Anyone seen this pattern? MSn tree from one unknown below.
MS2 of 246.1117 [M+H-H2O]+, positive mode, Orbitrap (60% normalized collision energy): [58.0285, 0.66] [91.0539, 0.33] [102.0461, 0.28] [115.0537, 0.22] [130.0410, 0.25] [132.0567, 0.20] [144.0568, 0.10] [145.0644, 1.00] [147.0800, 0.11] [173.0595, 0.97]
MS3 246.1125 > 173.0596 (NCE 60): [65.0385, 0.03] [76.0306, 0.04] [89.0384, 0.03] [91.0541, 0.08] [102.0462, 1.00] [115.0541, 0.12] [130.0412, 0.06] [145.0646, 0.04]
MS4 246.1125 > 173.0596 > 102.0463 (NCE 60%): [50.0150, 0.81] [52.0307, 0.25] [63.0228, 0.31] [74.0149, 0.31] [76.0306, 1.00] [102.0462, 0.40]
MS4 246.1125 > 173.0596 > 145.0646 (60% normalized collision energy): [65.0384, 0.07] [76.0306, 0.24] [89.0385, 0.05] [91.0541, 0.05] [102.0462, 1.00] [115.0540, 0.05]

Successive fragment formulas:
C14H16NO3+ -(C3H7NO)-> C11H9O2+ -(C3H3O2)-> C8H6+
C14H16NO3+ -(C3H7NO)-> C11H9O2+ -(CO)-> C10H9O+
- Chemical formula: C14H17NO4
- Output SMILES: O(C)c1ccc(C2C(C(=O)O)CCC(=O)N2C)cc1
